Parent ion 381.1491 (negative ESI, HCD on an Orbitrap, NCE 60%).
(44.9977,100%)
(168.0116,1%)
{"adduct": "[M+HCOO]-", "formula": "C17H24N2O3S", "smiles": "C1N(S(=O)(=O)c2ccc(CNC(C)=O)cc2)CC12CCCCC2"}
